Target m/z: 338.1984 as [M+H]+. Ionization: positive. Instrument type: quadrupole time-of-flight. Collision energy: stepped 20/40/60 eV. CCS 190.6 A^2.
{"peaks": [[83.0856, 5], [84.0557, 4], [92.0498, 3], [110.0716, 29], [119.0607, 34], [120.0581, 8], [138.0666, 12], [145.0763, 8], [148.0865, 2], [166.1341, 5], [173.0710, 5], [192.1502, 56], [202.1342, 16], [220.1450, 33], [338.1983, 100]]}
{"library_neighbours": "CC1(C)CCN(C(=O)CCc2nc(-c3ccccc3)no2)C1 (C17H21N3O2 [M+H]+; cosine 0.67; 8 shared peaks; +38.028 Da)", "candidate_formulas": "C19H23N5O (+2.6 ppm), C19H31NS2 (+3.9 ppm), C16H29F2NO2S (+7.2 ppm), C16H33ClNO2P (-7.8 ppm); 22 CHNOPSFCl formulas within 10 ppm", "formula": "C19H23N5O", "smiles": "CC(C(=O)Nc1cc(C2CCCCC2)[nH]n1)n1cnc2ccccc21"}
